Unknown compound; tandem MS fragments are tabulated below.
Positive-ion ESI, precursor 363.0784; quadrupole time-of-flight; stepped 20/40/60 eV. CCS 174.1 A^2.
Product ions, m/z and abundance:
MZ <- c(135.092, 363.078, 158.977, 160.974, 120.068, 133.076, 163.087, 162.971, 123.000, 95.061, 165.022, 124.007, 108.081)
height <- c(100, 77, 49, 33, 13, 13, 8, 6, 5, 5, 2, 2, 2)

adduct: [M+H]+
neutral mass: 362.0701
fragments: 158.977 C7H5Cl2+, 135.092 C8H11N2+, 133.076 C8H9N2+, 123.000 C7H4Cl+, 120.068 C7H8N2+
formula: C17H16Cl2N4O
name: 3-[(2,4-dichlorophenyl)methyl]-5-{2-methyl-5H,6H,7H,8H-imidazo[1,2-a]pyridin-7-yl}-1,2,4-oxadiazole
smiles: Cc1cn2c(n1)CC(c1nc(Cc3ccc(Cl)cc3Cl)no1)CC2
